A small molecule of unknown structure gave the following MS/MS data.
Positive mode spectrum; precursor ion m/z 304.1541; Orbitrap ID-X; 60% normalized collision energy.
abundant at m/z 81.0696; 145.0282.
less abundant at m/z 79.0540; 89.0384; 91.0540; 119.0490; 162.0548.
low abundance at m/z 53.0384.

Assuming [M+H]+, subtracting the adduct gives 304.1541 - 1.0073 = 303.1468 Da for the neutral.
The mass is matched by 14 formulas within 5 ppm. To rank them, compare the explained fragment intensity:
C17H21NO4 -0.8 ppm, 100%
C8H23FN5O4P -1.1 ppm, 64%
C11H22N5O3P +2.6 ppm, 36%
C10H21N7O2S -3.0 ppm, 36%
Best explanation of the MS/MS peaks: C17H21NO4 (-0.8 ppm, RDBE 8).
Assign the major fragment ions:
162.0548 C9H8NO2+, loss of C8H14O2
145.0282 C9H5O2+, loss of C8H17NO2
119.0490 C8H7O+, loss of C9H15NO3
91.0540 C7H7+, loss of C10H15NO4
89.0384 C7H5+, loss of C10H17NO4
81.0696 C6H9+, loss of C11H13NO4
79.0540 C6H7+, loss of C11H15NO4
Assign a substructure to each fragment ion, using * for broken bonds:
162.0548 *NC(=O)c1cc2ccccc2o1
145.0282 *C(=O)c1cc2ccccc2o1
119.0490 *c1cc2ccccc2o1
81.0696 *CC1(*)CCCC1
Result: N-((1-(2-hydroxyethoxy)cyclopentyl)methyl)benzofuran-2-carboxamide | C17H21NO4 | O=C(NCC1(OCCO)CCCC1)c1cc2ccccc2o1
